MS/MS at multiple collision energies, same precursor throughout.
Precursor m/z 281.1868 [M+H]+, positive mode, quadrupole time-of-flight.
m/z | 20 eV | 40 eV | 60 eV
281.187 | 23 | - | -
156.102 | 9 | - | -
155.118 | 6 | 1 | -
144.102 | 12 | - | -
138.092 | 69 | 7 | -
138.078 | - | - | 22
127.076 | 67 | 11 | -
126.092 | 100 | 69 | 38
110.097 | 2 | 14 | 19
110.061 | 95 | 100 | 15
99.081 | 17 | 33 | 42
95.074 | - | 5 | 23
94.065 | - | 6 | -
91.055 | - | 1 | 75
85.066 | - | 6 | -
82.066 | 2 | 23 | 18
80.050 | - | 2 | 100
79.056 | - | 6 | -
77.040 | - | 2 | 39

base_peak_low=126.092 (C7H12NO+); base_peak_high=80.050 (C5H6N+)
- Main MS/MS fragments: 144.102 C7H14NO2+; 138.092 C8H12NO+; 127.076 C7H11O2+; 126.092 C7H12NO+; 110.097 C7H12N+; 110.061 C6H8NO+; 99.081 C6H11O+; 95.074 C6H9N+
- What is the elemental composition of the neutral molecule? C15H24N2O3
- Inferred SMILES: CCc1noc(CC)c1CNC(=O)C1CCCOC1C
